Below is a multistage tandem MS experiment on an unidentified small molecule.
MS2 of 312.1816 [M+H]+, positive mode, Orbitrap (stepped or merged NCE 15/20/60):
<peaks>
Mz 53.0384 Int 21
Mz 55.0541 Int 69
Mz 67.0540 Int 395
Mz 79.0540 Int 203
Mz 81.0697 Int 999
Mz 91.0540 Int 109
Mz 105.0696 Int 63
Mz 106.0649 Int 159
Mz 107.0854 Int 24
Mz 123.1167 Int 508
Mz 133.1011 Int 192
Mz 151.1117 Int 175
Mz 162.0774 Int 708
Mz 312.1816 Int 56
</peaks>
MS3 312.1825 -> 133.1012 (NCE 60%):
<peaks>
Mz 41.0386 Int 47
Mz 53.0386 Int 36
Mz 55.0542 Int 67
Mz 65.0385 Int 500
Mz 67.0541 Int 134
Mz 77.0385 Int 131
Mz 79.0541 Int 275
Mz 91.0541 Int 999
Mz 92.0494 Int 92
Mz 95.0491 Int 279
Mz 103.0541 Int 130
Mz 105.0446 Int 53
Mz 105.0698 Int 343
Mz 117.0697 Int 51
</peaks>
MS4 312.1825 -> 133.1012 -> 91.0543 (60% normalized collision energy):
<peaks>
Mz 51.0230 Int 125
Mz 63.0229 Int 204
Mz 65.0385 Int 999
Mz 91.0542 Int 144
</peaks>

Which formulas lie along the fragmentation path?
C17H22N5O+ -(C7H9N5O)-> C10H13+ -(C3H6)-> C7H7+
What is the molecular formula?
C17H21N5O
Give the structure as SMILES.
O=C(Nc1ccccc1-c1nn[nH]n1)C1CCC(C2CC2)CC1
